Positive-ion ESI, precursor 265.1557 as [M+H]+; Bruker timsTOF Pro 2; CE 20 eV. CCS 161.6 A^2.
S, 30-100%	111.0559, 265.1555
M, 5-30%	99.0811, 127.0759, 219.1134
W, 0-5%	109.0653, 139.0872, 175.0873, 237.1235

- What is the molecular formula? C14H20N2O3
- Annotation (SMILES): c1(NC(=O)C2CCCOC2C)cccnc1OCC
